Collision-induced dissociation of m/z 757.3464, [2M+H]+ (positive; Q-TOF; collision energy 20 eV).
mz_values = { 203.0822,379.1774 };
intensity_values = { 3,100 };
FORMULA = C21H22N4O3
PRECURSOR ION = C42H45N8O6+
FRAGMENTS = 379.1774 C21H23N4O3+
SMILES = CCn1c(=O)n(CC(=O)Nc2cccc(C3CCC(=O)N3)c2)c2ccccc21
